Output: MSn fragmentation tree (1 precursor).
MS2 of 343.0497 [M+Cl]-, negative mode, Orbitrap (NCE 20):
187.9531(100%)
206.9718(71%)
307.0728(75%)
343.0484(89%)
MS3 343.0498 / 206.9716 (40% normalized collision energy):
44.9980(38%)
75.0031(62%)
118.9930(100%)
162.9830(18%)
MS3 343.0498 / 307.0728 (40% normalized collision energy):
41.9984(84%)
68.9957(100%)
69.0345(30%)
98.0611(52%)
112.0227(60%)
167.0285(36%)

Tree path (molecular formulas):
C12H15ClF3N2O2S-, minus ClH gives C12H14F3N2O2S-
- Formula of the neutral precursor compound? C12H15F3N2O2S
- Canonical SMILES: c1(C)cscc1NC(=O)N1CCC(O)(C(F)(F)F)CC1
